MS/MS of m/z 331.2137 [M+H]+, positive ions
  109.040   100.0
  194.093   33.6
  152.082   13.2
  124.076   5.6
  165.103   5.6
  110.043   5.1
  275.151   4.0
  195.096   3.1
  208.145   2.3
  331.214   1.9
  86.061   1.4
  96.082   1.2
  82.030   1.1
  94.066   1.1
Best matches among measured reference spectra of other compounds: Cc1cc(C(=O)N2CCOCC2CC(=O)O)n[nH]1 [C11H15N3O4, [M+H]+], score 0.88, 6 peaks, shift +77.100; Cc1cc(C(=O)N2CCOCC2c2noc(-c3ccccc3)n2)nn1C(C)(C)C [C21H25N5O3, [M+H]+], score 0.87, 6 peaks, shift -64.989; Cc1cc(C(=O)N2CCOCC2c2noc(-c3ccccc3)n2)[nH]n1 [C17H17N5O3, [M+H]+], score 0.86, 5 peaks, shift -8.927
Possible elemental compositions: C18H26N4O2 (+2.6 ppm), C17H31ClN2O2 (-3.0 ppm), C18H34OS2 (+4.0 ppm), C12H28F2N4O4 (-4.4 ppm), C16H25F3N4 (+10.0 ppm); 20 CHNOPSFCl formulas within 10 ppm
Formula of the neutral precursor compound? C18H26N4O2
Key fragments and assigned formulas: 275.151 C14H19N4O2+; 194.093 C9H12N3O2+; 165.103 C9H13N2O+; 152.082 C7H10N3O+; 124.076 C7H10NO+; 109.040 C5H5N2O+
Neutral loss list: C4H8 (butene) to 275.151
Ring/double-bond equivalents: 8
What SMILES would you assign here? c1(C)c(C(=O)N2CCOCC2c2cccn2C)cnn1C(C)(C)C
Compound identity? 4-(1-tert-butyl-5-methyl-1H-pyrazole-4-carbonyl)-3-(1-methyl-1H-pyrrol-2-yl)morpholine
Instrument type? Bruker timsTOF Pro 2
Energy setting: stepped 20/40/60 eV
Collision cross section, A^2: 180.3
